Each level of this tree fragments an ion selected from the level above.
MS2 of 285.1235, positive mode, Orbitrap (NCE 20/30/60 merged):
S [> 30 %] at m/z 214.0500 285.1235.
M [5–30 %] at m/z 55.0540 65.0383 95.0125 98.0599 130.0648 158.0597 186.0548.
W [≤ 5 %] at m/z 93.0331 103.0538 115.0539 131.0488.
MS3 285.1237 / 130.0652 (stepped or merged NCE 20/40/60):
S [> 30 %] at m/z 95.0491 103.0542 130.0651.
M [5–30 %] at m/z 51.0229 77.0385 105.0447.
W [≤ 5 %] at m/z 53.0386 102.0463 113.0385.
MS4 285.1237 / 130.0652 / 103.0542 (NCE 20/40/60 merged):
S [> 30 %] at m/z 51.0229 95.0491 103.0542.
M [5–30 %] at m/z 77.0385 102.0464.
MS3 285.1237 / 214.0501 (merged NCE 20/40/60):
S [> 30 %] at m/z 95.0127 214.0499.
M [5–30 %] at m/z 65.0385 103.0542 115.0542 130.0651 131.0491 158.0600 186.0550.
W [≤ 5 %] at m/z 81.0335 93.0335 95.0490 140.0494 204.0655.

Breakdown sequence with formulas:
C16H17N2O3+, minus C7H9NO3 gives C9H8N+, minus CHN gives C8H7+
C16H17N2O3+, minus C4H9N gives C12H8NO3+
{"adduct": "[M+H]+", "formula": "C16H16N2O3", "smiles": "O=C(Nc1cccc(C(=O)N2CCCC2)c1)c1ccco1", "name": "N-[3-(1-pyrrolidinylcarbonyl)phenyl]-2-furamide"}
